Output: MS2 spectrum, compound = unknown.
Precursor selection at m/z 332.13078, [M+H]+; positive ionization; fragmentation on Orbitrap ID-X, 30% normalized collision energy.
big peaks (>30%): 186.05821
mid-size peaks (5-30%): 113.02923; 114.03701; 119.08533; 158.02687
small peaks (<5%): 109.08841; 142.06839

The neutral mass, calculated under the [M+H]+ assumption, is 332.13078 - 1.0073 = 331.1235 Da.
28 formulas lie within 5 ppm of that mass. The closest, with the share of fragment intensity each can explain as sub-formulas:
C8H19F2N7O3S -0.9 ppm, 100%
C12H22N5O2PS +1.0 ppm, 100%
C18H21NO3S -2.1 ppm, 100%
C11H18FN7O2S +2.5 ppm, 100%
Candidate C18H21NO3S preferred (-2.1 ppm, RDBE 9); candidates such as C8H19F2N7O3S achieve the same coverage only with more heteroatom kinds.
Reading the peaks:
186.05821 C8H12NO2S+, loss of C10H10O
158.02687 C6H8NO2S+, loss of C12H14O
119.08533 C9H11+, loss of C9H11NO3S
114.03701 C5H8NS+, loss of C13H14O3
113.02923 C5H7NS+, loss of C13H15O3
Candidate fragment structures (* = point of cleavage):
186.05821 *Nc1cc(C)c(C(=O)OCC)s1
158.02687 *Nc1cc(C)c(C(=O)O*)s1
119.08533 *Cc1ccc(C)c(C)c1
114.03701 *Nc1cc(C)c(*)s1
The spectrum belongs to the C18H21NO3S compound CCOC(=O)c1sc(NC(=O)Cc2ccc(C)c(C)c2)cc1C.
